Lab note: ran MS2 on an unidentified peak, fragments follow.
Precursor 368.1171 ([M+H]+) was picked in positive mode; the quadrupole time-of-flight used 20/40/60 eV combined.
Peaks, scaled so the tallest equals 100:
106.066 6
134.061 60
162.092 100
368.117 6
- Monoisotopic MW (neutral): 367.1088
- formula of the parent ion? C20H19ClN3O2+
- m/z 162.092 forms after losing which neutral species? C10H7ClN2O
- Which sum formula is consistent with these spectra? C20H18ClN3O2
- Annotation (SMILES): c1(C2OCCCC2NC(=O)c2ccc(Cl)c3ncccc23)ccncc1
